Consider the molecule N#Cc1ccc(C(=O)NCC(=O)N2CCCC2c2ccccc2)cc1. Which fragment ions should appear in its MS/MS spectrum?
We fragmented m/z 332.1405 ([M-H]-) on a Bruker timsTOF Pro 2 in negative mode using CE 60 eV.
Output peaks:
MEDIUM [5-30%]	116.048	141.045
LARGE [above 30% of base peak]	102.034
